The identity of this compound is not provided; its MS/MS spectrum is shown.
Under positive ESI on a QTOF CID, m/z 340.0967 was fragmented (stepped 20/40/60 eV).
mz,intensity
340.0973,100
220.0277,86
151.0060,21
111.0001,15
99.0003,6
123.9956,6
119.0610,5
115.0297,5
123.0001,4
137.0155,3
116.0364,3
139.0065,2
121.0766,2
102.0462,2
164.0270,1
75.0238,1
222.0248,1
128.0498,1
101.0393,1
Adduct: [M+H]+
What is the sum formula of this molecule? C17H14ClN5O
Functional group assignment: amide, benzene ring, pyridine, aryl chloride
Q: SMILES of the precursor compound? Cc1nn(-c2cccc(Cl)c2)nc1C(=O)N1CCc2cnccc21
